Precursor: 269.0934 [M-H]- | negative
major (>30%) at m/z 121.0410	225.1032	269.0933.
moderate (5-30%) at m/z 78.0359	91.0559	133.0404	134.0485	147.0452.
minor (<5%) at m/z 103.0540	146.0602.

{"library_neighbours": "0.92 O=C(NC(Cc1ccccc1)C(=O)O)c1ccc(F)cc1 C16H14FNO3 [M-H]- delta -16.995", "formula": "C15H14N2O3", "precursor_ion": "C15H13N2O3-", "fragments": "225.1032 C14H13N2O-; 133.0404 C7H5N2O-; 121.0410 C6H5N2O-", "neutral_losses": "CO2 (carbon dioxide) to 225.1032", "smiles": "O=C(NC(Cc1ccccc1)C(=O)O)c1cccnc1", "instrument": "Bruker timsTOF Pro 2", "collision_energy": "20 eV", "ccs": "163.3"}
